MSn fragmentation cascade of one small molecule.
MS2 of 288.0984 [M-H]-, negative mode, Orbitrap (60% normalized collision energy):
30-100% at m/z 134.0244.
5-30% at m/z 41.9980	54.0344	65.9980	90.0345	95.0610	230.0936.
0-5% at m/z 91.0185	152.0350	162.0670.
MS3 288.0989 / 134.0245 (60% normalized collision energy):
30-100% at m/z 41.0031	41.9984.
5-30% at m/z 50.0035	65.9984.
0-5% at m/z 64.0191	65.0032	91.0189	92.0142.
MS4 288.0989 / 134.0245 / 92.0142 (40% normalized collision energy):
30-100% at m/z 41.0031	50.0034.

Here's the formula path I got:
C14H14N3O4-, minus C7H10N2O2 gives C7H4NO2-, minus C2H2O gives C5H2NO-
Chemical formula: C14H15N3O4
Predicted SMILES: Cc1cc(C(=O)Nc2cccc(OCC(=O)O)c2)n(C)n1
Proper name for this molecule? 2-[3-(1,3-dimethyl-1H-pyrazole-5-amido)phenoxy]acetic acid
